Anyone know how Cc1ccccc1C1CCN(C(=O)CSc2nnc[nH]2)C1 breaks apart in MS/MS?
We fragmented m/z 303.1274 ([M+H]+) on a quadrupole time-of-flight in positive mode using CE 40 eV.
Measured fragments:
114.0129, 100
145.1044, 10
145.0997, 7
70.0409, 3
142.0070, 3
122.0232, 2
130.0767, 2
206.1009, 2
Collision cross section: 174.8
